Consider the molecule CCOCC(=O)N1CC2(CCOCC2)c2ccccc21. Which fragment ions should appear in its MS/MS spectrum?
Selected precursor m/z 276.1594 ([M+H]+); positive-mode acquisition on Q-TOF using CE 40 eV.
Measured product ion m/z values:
strong (>30%): 143.073 [C10H9N+] 144.082 [C10H10N+] 202.124 [C13H16NO+]
medium (5-30%): 118.066 [C8H8N+] 130.066 [C9H8N+] 157.090 [C11H11N+] 158.096 [C11H12N+] 162.091 [C10H12NO+] 168.083 [C12H10N+] 169.089 [C12H11N+] 170.097 [C12H12N+] 172.112 [C12H14N+] 174.094 [C11H12NO+] 184.113 [C13H14N+] 188.108 [C12H14NO+] 190.123 [C12H16NO+] 248.129 [C14H18NO3+]
weak (<5%): 79.055 [C6H7+] 146.098 [C10H12N+] 184.076 [C12H10NO+]
CCS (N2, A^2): 165.1
